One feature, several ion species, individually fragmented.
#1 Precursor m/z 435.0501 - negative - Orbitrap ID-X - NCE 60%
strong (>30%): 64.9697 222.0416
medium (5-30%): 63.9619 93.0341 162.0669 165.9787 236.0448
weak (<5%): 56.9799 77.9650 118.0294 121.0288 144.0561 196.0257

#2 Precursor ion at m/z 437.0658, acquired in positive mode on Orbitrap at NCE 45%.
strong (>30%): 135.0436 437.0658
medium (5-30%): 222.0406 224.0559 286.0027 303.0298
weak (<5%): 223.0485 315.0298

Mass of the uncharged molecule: 436.0574 from 435.0501 as [M-H]-; 436.0585 from 437.0658 as [M+H]+.
formula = C19H20N2O4S3
fragments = from the [M-H]- precursor, 222.0416 C11H12NS2-; 165.9787 C7H4NS2-; 93.0341 C6H5O-; 64.9697 HO2S-; 63.9619 O2S-
smiles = CC(C)(C)c1csc(-c2csc(S(=O)(=O)NCc3ccc4c(c3)OCO4)c2)n1
name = N-[(2H-1,3-BENZODIOXOL-5-YL)METHYL]-4-(4-TERT-BUTYL-1,3-THIAZOL-2-YL)THIOPHENE-2-SULFONAMIDE
